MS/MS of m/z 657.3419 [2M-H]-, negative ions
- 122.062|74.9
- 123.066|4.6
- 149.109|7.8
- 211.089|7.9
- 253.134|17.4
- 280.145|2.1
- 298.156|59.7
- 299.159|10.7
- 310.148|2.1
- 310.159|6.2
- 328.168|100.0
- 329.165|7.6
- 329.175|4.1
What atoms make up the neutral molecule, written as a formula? C18H23N3O3. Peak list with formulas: 328.168 C18H22N3O3-; 298.156 C17H20N3O2-; 253.134 C16H17N2O-; 149.109 C9H13N2-; 122.062 C7H8NO-. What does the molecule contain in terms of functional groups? amide, phenol, benzene ring, pyrazole. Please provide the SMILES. C(C)(C)n1cc(C2OCCC2C(=O)Nc2cc(C)ccc2O)cn1. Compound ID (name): (2S,3S)-N-(2-hydroxy-5-methylphenyl)-2-[1-(propan-2-yl)-1H-pyrazol-4-yl]oxolane-3-carboxamide. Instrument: Bruker timsTOF Pro 2. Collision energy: 60 eV. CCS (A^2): 248.8.
